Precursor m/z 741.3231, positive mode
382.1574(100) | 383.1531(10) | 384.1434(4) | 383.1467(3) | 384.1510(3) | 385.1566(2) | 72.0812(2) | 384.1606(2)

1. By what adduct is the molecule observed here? [2M+Na]+
2. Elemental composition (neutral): C19H25N3O2S
3. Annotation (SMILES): COc1ccc2nc(CN3CCC(N4CCCCC4=O)CC3)sc2c1
4. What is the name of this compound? 1'-[(6-methoxy-1,3-benzothiazol-2-yl)methyl]-[1,4'-bipiperidin]-2-one
5. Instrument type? Bruker timsTOF Pro 2
6. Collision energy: 20/40/60 eV combined
7. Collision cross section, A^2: 262.6
